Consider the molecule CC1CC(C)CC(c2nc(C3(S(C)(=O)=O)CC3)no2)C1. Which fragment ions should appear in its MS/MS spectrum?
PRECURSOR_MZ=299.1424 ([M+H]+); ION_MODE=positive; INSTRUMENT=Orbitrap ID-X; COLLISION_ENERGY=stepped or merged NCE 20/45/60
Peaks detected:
x = 299.1434, y = 1000; x = 69.0695, y = 933, annotation = C5H9+; x = 111.1164, y = 182, annotation = C8H15+; x = 55.0540, y = 148, annotation = C4H7+; x = 91.0539, y = 78;
x = 79.0208, y = 62, annotation = C2H7OS+; x = 148.0753, y = 51, annotation = C9H10NO+; x = 41.0385, y = 51, annotation = C3H5+; x = 127.0498, y = 51; x = 81.0444, y = 40, annotation = C4H5N2+;
x = 61.0104, y = 37, annotation = C2H5S+; x = 83.0600, y = 36, annotation = C4H7N2+
